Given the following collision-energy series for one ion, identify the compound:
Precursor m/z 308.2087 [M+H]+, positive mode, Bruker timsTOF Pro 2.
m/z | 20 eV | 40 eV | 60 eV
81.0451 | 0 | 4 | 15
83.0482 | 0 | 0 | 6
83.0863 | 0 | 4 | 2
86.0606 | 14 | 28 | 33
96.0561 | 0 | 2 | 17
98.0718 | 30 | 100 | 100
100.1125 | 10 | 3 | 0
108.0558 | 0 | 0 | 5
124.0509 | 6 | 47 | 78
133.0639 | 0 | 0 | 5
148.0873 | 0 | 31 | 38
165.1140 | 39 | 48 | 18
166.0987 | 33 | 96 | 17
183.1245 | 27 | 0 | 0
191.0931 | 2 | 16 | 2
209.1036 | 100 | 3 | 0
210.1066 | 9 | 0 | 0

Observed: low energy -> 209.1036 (C9H13N4O2+) base peak; high energy -> 98.0718 (C4H8N3+) base peak.
{"fragments": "209.1036 C9H13N4O2+, 191.0931 C9H11N4O+, 183.1245 C8H15N4O+, 166.0987 C8H12N3O+, 165.1140 C8H13N4+, 148.0873 C8H10N3+, 124.0509 C5H6N3O+, 100.1125 C6H14N+", "formula": "C15H25N5O2", "smiles": "C(CNC(=O)NC1CCCCC1)CC(=O)Nc1ccn(C)n1"}
